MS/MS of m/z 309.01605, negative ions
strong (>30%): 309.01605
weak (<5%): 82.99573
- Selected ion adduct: [M-H]-
- What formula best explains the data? C16H10N2OS2
- Structure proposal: O=C(Nc1nc2c(ccc3ccccc32)s1)c1cccs1
- MS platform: Orbitrap ID-X
- CE: NCE 20%
